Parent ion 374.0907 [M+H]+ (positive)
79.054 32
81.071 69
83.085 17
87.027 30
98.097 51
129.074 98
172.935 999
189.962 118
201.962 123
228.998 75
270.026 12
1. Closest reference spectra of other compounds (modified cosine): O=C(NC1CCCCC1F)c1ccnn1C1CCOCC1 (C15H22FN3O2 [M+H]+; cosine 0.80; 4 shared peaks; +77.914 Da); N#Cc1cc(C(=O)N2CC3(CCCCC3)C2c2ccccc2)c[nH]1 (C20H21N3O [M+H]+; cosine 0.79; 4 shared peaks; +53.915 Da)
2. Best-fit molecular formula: C15H24BrN3OS
3. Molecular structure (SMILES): c1(C(=O)NCCC2(CSC)CC2)nn(C(C)(C)C)cc1Br
4. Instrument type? Bruker timsTOF Pro 2
5. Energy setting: 40 eV
6. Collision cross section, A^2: 178.9
